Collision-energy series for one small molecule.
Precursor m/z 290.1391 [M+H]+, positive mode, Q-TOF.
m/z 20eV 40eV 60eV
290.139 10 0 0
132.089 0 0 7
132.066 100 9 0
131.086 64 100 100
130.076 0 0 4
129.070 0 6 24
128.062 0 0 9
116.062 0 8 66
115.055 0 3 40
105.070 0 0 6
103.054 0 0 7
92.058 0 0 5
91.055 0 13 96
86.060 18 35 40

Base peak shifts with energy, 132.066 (C5H10NO3+) first, then 131.086 (C10H11+) at the top of the ramp.
{"fragments": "132.066 C5H10NO3+; 131.086 C10H11+; 129.070 C10H9+; 116.062 C9H8+; 115.055 C9H7+; 91.055 C7H7+; 86.060 C4H8NO+", "formula": "C16H19NO4", "smiles": "O=C(O)C1COCCN1C(=O)Cc1ccc2c(c1)CCC2"}
